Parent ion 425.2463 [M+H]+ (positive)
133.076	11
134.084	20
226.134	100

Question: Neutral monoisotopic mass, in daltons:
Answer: 424.2375
Question: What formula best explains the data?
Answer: C26H28N6
Question: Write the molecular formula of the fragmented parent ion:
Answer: C26H29N6+
Question: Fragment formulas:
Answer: 226.134 C14H16N3+, 134.084 C8H10N2+, 133.076 C8H9N2+
Question: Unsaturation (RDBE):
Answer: 16
Question: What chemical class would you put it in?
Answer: 2-pyridylmethylamines
Question: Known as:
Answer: TPEN
Question: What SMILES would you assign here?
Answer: c1ccc(CN(CCN(Cc2ccccn2)Cc2ccccn2)Cc2ccccn2)nc1
Question: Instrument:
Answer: Orbitrap ID-X
Question: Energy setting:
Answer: NCE 20%
